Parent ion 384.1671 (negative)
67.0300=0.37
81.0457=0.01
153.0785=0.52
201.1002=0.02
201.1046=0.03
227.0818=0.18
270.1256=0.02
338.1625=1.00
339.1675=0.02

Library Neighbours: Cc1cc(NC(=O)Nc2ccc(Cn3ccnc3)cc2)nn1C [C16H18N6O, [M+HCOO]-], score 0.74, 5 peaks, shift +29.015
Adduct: [M+HCOO]-
Neutral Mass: 339.1695
Formula: C18H21N5O2
Rdbe: 11
Smiles: Cc1ccc(-c2nc(CCNC(=O)NCCn3ccnc3)co2)cc1
Instrument: Bruker timsTOF Pro 2
Collision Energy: 20/40/60 eV combined
Ccs: 203.4
